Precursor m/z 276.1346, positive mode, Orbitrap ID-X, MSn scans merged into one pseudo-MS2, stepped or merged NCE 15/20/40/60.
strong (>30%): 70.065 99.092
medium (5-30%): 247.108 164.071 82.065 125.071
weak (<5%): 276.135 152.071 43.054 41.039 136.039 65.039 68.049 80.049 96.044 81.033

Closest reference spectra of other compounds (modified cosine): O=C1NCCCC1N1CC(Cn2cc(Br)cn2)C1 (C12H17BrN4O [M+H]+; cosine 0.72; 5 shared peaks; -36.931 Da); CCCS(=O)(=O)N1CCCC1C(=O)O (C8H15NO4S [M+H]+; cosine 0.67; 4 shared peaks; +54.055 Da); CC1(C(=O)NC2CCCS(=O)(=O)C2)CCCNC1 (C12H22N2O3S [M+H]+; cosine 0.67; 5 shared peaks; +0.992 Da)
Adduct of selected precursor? [M+H]+
Monoisotopic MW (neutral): 275.1270
What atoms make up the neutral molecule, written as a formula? C14H17N3O3
Fragment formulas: 247.108 C13H15N2O3+, 164.071 C9H10NO2+, 152.071 C8H10NO2+, 125.071 C6H9N2O+, 99.092 C5H11N2+, 82.065 C5H8N+, 70.065 C4H8N+, 43.054 C3H7+
Which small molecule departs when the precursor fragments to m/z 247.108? CH3N
Diagnostic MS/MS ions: 70.065 = pyrrolinium (proline/pyrrolidine immonium)
Deduced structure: O=C(Nc1cccc2c1OCCO2)NC1C2CNCC21
